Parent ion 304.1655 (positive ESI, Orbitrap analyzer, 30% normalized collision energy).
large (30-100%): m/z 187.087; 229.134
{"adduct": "[M+H]+", "formula": "C16H21N3O3", "smiles": "CCCn1c(=O)c(CCCOC(=O)NC)nc2ccccc21", "name": "Bamaquimast"}
